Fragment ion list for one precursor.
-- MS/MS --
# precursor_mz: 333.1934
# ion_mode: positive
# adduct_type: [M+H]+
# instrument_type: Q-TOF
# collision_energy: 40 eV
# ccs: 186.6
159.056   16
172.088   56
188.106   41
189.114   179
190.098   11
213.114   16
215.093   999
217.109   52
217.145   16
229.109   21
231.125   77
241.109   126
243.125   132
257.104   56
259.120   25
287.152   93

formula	C17H24N4O3
smiles	CCOC(CC(=O)Nc1cccc(-c2nnc(C)n2C)c1)OCC
